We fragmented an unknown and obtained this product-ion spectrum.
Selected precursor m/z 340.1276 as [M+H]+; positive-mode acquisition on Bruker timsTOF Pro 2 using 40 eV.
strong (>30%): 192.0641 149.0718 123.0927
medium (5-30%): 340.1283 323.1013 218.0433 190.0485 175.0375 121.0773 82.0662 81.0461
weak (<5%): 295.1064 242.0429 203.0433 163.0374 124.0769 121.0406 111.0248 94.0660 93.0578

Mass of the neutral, [M+H]+ basis: 340.1276 - 1.0073 = 339.1203 Da
Candidates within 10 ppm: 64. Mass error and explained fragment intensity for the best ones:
C16H16F3N3O2 +2.5 ppm, 100%
C14H13N9O2 +3.3 ppm, 100%
C14H21N5OS2 +4.6 ppm, 100%
Both C16H16F3N3O2 and C14H13N9O2 account for the product ions equally. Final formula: C16H16F3N3O2 (+2.5 ppm, RDBE 9).
How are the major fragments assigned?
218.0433 C9H7F3NO2+, loss of C7H10N2
192.0641 C8H9F3NO+, loss of C8H8N2O
190.0485 C8H7F3NO+, loss of C8H10N2O
175.0375 C8H6F3O+, loss of C8H11N3O
82.0662 C5H8N+, loss of C11H9F3N2O2
Annotated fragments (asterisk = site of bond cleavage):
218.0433 *C(=O)Nc1cccc(OCC(F)(F)F)c1
192.0641 *Nc1cccc(OCC(F)(F)F)c1
190.0485 *Nc1cccc(OCC(F)(F)F)c1
175.0375 *c1cccc(OCC(F)(F)F)c1
Answer: C16H16F3N3O2, O=C(Nc1cccc(OCC(F)(F)F)c1)c1cnn2c1CCCC2
